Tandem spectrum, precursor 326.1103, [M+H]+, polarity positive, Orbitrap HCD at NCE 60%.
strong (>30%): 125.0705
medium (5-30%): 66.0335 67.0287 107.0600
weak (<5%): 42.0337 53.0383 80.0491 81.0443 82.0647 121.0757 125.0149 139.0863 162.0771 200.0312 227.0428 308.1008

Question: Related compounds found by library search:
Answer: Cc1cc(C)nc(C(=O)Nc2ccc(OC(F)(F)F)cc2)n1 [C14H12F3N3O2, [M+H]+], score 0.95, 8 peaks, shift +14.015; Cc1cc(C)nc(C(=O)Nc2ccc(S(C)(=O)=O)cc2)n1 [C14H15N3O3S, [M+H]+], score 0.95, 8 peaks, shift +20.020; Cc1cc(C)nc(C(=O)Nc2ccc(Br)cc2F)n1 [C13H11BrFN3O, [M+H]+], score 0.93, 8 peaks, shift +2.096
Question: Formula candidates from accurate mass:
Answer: C14H25Cl2NOS (-1.1 ppm), C11H21FN3O3PS (+1.5 ppm), C15H14F3N3O2 (-2.4 ppm), C8H19F4N5S2 (+3.8 ppm); 29 CHNOPSFCl formulas within 5 ppm
Question: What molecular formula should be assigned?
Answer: C15H14F3N3O2
Question: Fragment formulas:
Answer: 308.1008 C15H13F3N3O+, 107.0600 C6H7N2+
Question: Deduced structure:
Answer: COc1ccc(C(F)(F)F)cc1NC(=O)c1nc(C)cc(C)n1
